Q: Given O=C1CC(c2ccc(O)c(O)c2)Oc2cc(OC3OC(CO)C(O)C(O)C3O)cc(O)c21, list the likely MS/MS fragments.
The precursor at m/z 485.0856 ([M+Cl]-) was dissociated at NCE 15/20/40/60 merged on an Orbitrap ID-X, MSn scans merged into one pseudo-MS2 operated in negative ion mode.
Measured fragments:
63.024 3 [C5H3-], 65.003 12 [C4HO-], 83.014 4 [C4H3O2-], 107.014 13 [C6H3O2-], 125.024 3 [C6H5O3-], 134.037 5 [C8H6O2-], 135.045 66 [C8H7O2-], 151.004 100 [C7H3O4-], 175.004 3 [C9H3O4-], 287.056 45 [C15H11O6-], 449.109 17 [C21H21O11-]
